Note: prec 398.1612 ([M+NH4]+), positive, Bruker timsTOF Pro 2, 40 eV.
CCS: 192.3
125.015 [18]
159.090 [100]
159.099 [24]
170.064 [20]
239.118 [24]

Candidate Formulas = C23H24OS2 (+1.4 ppm), C20H17FN4O3 (-2.9 ppm), C9H23Cl2FN8O3 (+5.1 ppm); 135 CHNOPSFCl formulas within 10 ppm
Formula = C20H17FN4O3
Precursor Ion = C20H21FN5O3+
Smiles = Cc1cc(F)ccc1-n1ccc(C(=O)Nc2ccc3c(c2)NC(=O)C(C)O3)n1
